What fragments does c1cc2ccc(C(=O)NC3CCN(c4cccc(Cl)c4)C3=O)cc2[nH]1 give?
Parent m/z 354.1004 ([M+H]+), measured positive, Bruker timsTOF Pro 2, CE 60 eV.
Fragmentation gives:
116.050:100 144.045:37 89.039:12
Ion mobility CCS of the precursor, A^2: 189.4
